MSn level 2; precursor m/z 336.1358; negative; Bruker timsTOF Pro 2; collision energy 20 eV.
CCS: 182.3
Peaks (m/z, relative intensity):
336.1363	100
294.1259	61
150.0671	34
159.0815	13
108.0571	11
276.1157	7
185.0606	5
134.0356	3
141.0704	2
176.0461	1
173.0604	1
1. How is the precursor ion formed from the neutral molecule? [M-H]-
2. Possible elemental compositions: C19H19N3O3 (+1.3 ppm), C11H20F5N3O3 (+1.8 ppm), C17H24NO4P (-3.6 ppm), C9H20FN9O2S (-4.1 ppm), C17H18F3N3O (+8.5 ppm); 50 CHNOPSFCl formulas within 10 ppm
3. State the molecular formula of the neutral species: C19H19N3O3
4. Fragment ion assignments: 294.1259 C17H16N3O2-, 276.1157 C17H14N3O-, 159.0815 C11H11O-, 150.0671 C7H8N3O-, 108.0571 C5H6N3-
5. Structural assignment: CC(=O)Nc1cccnc1NC(=O)C1CC12CCOc1ccccc12
